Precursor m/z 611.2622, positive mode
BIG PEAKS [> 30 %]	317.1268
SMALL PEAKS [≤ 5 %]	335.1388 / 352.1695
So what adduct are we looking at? [2M+Na]+
What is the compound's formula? C18H18N2O2
Precursor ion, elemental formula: C36H36N4NaO4+
Instrument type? Bruker timsTOF Pro 2
Which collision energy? 20 eV
Collision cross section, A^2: 285.3
